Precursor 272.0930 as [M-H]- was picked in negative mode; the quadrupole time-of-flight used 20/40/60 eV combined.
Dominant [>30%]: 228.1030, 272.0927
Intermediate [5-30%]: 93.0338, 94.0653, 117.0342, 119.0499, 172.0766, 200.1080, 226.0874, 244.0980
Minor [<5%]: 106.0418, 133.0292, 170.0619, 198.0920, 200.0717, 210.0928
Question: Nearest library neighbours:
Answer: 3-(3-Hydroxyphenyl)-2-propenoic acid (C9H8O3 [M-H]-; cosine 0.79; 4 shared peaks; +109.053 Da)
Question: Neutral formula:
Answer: C15H15NO4
Question: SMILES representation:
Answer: C(=O)(O)C1CCCCN1C(=O)c1coc2ccccc12
